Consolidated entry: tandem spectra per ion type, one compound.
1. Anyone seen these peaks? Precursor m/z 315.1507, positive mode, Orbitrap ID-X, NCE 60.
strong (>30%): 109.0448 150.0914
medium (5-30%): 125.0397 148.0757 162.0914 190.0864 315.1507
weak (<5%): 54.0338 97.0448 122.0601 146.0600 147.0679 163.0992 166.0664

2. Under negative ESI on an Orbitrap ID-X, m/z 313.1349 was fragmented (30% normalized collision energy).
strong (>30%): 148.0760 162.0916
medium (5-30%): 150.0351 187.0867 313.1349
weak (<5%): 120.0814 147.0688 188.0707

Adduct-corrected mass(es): 314.1434 from 315.1507 as [M+H]+, 314.1422 from 313.1349 as [M-H]-.
FORMULA	C18H19FN2O2
FRAGMENTS	from the [M+H]+ precursor, 190.0864 C11H12NO2+, 162.0914 C10H12NO+, 150.0914 C9H12NO+, 148.0757 C9H10NO+, 109.0448 C7H6F+
SMILES	c1cc(OCC(=O)NCc2ccccc2F)c2c(n1)CCCC2
